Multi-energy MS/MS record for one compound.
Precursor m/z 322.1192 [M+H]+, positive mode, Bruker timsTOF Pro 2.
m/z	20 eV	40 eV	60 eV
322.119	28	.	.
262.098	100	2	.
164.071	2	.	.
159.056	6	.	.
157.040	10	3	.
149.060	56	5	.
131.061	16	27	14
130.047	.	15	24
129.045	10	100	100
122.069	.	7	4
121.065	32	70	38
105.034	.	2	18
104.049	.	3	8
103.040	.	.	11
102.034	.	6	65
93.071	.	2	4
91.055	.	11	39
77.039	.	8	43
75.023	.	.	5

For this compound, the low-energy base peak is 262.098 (C16H12N3O+) and the high-energy base peak is 129.045 (C8H5N2+).
FRAGMENTS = 262.098 C16H12N3O+; 157.040 C9H5N2O+; 149.060 C9H9O2+; 131.061 C8H7N2+; 129.045 C8H5N2+; 121.065 C8H9O+; 105.034 C7H5O+; 102.034 C7H4N+
FORMULA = C18H15N3O3
SMILES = COC(=O)C(NC(=O)c1cnc2ccccc2n1)c1ccccc1
